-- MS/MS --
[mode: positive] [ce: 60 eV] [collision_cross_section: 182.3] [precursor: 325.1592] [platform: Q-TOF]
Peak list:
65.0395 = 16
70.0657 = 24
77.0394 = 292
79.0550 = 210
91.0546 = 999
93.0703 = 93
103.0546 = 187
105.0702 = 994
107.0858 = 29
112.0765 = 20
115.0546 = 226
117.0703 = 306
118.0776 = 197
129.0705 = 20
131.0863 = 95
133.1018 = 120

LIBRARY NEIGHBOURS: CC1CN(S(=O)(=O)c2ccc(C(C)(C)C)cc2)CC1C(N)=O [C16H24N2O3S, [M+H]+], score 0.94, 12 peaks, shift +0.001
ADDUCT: [M+H]+
FORMULA: C16H24N2O3S
GROUPS: lactam, sulfonamide, benzene ring
SMILES: CC(C)(C)c1ccc(S(=O)(=O)NC2CCNC(=O)CC2)cc1
